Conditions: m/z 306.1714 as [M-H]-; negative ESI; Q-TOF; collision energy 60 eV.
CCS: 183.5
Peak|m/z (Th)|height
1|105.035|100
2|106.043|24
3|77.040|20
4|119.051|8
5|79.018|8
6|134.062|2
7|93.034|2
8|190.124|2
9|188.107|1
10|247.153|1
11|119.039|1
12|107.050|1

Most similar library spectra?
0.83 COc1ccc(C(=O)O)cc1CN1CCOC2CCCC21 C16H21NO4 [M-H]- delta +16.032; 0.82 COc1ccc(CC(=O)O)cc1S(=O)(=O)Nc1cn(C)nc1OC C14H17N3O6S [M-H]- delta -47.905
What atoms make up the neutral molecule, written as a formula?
C17H25NO4
Determine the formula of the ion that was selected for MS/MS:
C17H24NO4-
Fragment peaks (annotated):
119.051 C8H7O-; 106.043 C7H6O-; 105.035 C7H5O-; 79.018 C5H3O-; 77.040 C6H5-
Resolved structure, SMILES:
c1cc(C(=O)O)cc(CN2CCCOC(C(C)C)C2)c1OC
